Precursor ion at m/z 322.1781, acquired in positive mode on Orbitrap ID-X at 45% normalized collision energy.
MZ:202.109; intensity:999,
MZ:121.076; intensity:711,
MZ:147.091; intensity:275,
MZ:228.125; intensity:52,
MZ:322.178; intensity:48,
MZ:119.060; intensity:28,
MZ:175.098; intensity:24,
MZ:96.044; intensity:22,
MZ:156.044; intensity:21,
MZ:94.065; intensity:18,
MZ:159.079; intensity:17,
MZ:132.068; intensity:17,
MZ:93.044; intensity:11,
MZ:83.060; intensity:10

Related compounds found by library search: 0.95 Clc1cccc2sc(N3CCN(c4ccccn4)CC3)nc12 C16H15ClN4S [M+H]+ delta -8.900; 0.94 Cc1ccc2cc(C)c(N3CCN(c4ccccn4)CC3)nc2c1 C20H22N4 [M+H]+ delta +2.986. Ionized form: [M+H]+. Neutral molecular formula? C17H19N7. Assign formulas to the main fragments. 228.125 C12H14N5+; 202.109 C10H12N5+; 147.091 C9H11N2+; 121.076 C7H9N2+. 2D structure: Cc1cnn(-c2cc(N3CCN(c4ccccn4)CC3)ncn2)c1.
